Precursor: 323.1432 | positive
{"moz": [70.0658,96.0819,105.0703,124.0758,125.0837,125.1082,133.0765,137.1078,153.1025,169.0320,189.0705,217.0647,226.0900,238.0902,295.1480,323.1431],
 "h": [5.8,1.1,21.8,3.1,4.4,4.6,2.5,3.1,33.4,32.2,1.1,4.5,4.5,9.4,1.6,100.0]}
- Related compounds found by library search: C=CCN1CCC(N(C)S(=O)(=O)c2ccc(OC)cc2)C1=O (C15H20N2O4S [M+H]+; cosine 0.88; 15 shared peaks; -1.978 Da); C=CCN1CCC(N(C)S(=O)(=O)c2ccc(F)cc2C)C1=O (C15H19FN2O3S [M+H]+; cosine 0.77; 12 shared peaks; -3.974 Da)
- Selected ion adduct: [M+H]+
- Calc. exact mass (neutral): 322.1351
- What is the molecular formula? C16H22N2O3S
- Formula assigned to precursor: C16H23N2O3S+
- Which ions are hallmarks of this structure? 70.0658 = pyrrolinium (proline/pyrrolidine immonium)
- SMILES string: C=CCN1CCC(N(C)S(=O)(=O)c2ccc(C)c(C)c2)C1=O
- Instrument: Bruker timsTOF Pro 2
- Which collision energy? 20 eV
- Collision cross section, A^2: 175.2
